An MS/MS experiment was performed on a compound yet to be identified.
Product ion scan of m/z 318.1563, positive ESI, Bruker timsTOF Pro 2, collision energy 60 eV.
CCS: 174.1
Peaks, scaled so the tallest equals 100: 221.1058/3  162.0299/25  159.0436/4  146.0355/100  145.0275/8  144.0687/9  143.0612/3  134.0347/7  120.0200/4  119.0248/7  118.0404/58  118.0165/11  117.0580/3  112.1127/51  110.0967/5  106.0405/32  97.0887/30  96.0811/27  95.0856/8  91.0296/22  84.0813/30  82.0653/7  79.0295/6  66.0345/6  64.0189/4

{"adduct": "[M+H]+", "precursor_ion": "C15H20N5O3+", "fragments": "146.0355 C7H4N3O+; 118.0404 C6H4N3+; 112.1127 C7H14N+; 97.0887 C6H11N+; 84.0813 C5H10N+", "formula": "C15H19N5O3", "smiles": "CC(C)(O)C1CCCN1C(=O)c1ccnc2c(C(N)=O)cnn12"}
